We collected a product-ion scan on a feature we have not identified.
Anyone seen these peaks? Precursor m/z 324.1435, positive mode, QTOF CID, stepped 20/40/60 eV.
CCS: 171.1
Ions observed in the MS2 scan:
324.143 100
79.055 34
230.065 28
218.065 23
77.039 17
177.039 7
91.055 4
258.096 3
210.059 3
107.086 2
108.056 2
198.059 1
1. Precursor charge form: [M+H]+
2. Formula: C15H16F3N5
3. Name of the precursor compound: 3-[5-methyl-2-(trifluoromethyl)-[1,2,4]triazolo[1,5-a]pyrimidin-7-yl]-3-azatricyclo[4.2.1.0,2,5]nonane
4. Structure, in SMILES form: Cc1cc(N2CC3C4CCC(C4)C32)n2nc(C(F)(F)F)nc2n1
